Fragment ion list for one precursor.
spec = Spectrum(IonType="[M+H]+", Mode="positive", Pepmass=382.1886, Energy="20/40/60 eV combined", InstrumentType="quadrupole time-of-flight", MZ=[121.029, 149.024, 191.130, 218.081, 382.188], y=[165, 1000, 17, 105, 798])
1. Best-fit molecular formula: C20H23N5O3
2. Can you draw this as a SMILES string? Nc1nc2c(c(N3CCN(C(=O)c4ccc5c(c4)OCO5)CC3)n1)CCCC2
3. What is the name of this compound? 4-[4-(1,3-dioxaindane-5-carbonyl)piperazin-1-yl]-5,6,7,8-tetrahydroquinazolin-2-amine
